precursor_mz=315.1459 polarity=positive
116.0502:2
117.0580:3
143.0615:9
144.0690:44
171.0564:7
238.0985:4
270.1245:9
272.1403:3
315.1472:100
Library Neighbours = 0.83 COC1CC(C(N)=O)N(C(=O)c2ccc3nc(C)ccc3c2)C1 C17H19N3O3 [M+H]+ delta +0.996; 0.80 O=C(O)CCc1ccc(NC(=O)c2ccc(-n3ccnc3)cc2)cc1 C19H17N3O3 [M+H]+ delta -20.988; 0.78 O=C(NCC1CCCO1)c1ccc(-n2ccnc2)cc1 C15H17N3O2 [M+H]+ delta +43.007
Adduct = [M+H]+
Formula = C16H18N4O3
Name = (2S,4S)-1-[4-(1H-imidazol-1-yl)benzoyl]-4-methoxypyrrolidine-2-carboxamide
Smiles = c1(C(=O)N2CC(OC)CC2C(N)=O)ccc(-n2ccnc2)cc1
Instrument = Bruker timsTOF Pro 2
Collision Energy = 20/40/60 eV combined
Ccs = 178.9
